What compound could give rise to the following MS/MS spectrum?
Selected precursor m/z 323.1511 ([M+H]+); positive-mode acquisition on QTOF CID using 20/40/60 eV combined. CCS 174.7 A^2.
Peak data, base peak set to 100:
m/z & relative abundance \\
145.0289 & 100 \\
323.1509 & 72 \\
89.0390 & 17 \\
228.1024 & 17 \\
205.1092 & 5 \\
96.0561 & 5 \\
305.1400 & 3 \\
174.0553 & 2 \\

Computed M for [M+H]+: 323.1511 - 1.0073 = 322.1438
Taking C18H18N4O2 from the 39 candidates at 10 ppm (+2.6 ppm error, RDBE 12).
Going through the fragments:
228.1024 C14H14NO2+, loss of C4H5N3
205.1092 C10H13N4O+, loss of C8H6O
145.0289 C9H5O2+, loss of C9H14N4
96.0561 C4H6N3+, loss of C14H13NO2
89.0390 C7H5+, loss of C11H14N4O2
Annotated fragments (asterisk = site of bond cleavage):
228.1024 *C1CCN(C(=O)c2cc3ccccc3o2)CC1
205.1092 *C(=O)N1CCC(Nc2cccnn2)CC1
145.0289 *C(=O)c1cc2ccccc2o1
96.0561 *Nc1cccnn1
Identified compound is N-[1-(1-benzofuran-2-carbonyl)piperidin-4-yl]pyridazin-3-amine; C18H18N4O2; O=C(c1cc2ccccc2o1)N1CCC(Nc2cccnn2)CC1
